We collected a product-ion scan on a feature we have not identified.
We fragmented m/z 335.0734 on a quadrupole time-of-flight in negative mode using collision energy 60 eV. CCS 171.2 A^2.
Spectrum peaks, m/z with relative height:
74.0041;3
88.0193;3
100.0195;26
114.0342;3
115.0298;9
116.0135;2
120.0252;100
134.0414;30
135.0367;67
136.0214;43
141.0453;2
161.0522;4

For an [M-H]- ion, the uncharged species has mass 335.0734 + 1.0073 = 336.0807 Da.
Entry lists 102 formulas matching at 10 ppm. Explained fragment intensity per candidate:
C13H13FN6O2S +0.6 ppm, 100%
C14H17N4O2PS -0.9 ppm, 100%
C11H15F2N4O4P +2.3 ppm, 100%
C8H8F4N10O -3.5 ppm, 100%
Coverage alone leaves C13H13FN6O2S and C8H8F4N10O tied. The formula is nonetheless C13H13FN6O2S (+0.6 ppm, RDBE 10).
Product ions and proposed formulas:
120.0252 C7H3FN-, loss of C6H9N5O2S
100.0195 C7H2N-, loss of C6H10FN5O2S
Fragmentation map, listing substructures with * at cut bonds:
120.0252 *c1ccc(C#N)c(F)c1
100.0195 *c1ccc(C#N)c(*)c1
Everything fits 4-cyano-3-fluoro-N-{5H,6H,7H,8H,9H-[1,2,3,4]tetrazolo[1,5-a]azepin-7-yl}benzene-1-sulfonamide, C13H13FN6O2S, SMILES N#Cc1ccc(S(=O)(=O)NC2CCc3nnnn3CC2)cc1F.
